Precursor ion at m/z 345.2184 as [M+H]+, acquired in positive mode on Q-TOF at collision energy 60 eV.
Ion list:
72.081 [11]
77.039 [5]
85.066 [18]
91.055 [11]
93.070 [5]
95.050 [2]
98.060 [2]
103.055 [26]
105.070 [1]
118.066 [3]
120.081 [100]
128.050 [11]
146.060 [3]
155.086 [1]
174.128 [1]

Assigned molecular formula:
C20H28N2O3
Best-matching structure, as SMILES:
COC1(CC(=O)NC(Cc2ccccc2)C(=O)N2CCCC2)CCC1
